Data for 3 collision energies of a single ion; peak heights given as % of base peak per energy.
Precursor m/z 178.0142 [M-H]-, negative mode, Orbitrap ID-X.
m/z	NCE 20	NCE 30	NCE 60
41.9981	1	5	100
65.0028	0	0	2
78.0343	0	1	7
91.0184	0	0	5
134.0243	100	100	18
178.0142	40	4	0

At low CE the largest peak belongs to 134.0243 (C7H4NO2-); by high CE, 41.9981 (CNO-) is largest.
Q: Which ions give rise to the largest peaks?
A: 134.0243 C7H4NO2-, 41.9981 CNO-
Q: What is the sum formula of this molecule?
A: C8H5NO4
Q: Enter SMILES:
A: O=C(O)c1cccc2[nH]c(=O)oc12
Q: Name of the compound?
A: 2-oxo-2,3-dihydro-1,3-benzoxazole-7-carboxylic acid
